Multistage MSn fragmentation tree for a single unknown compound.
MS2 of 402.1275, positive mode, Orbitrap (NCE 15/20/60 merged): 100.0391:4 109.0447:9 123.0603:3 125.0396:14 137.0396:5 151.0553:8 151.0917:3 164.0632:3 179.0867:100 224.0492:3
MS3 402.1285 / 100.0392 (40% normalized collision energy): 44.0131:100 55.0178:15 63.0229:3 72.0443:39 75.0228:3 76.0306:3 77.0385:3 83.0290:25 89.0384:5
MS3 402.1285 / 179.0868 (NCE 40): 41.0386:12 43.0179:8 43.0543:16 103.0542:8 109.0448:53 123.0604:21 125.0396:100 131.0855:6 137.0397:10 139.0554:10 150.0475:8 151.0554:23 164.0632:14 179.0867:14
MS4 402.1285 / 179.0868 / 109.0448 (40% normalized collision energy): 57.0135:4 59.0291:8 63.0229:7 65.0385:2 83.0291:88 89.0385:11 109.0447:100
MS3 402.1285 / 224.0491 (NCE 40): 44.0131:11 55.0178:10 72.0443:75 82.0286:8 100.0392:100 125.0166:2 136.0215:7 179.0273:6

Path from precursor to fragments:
C20H21FN3O3S+, minus C9H9N3O2S gives C11H12FO+, minus C4H6O gives C7H6F+
C20H21FN3O3S+, minus C11H11FO gives C9H10N3O2S+
{"adduct": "[M+H]+", "formula": "C20H20FN3O3S", "smiles": "CC1(C)CC(NC(=O)CCc2nc(-c3cccs3)no2)c2ccc(F)cc2O1"}
